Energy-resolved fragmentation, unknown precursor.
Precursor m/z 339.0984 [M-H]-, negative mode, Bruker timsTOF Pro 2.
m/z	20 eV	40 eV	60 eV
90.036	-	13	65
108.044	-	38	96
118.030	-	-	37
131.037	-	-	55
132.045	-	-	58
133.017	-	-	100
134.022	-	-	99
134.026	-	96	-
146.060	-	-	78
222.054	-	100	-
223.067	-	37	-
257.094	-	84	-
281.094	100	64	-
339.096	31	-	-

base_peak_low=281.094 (C16H13N2O3-); base_peak_high=133.017 (C7H3NO2-)
{"formula": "C18H16N2O5", "smiles": "c1cc(NC(=O)CN2Cc3ccccc3C2=O)cc(OCC(=O)O)c1", "name": "2-{3-[2-(1-oxo-2,3-dihydro-1H-isoindol-2-yl)acetamido]phenoxy}acetic acid"}
